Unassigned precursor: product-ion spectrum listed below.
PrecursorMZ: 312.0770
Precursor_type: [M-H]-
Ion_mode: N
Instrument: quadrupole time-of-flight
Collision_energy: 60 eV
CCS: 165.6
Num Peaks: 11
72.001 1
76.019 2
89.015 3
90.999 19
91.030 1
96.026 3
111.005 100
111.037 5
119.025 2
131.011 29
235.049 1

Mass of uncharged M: 313.0838. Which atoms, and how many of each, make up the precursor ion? C14H10F4N3O-. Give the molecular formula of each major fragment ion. 131.011 C6H2F3-, 111.005 C6HF2-, 90.999 C6F-. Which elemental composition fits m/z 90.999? C6F-. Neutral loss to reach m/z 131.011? C8H8FN3O. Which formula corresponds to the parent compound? C14H11F4N3O. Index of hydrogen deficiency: 9. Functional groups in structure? urea; benzene ring; pyridine; aryl fluoride. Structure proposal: CN(Cc1cc(F)c(F)c(F)c1)C(=O)Nc1ccncc1F.
